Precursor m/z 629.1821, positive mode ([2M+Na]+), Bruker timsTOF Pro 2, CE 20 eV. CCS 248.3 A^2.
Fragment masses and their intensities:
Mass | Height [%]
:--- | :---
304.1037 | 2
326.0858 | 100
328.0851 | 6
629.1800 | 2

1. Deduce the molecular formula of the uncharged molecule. C13H21NO3S2
2. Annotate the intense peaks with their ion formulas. 326.0858 C13H21NNaO3S2+
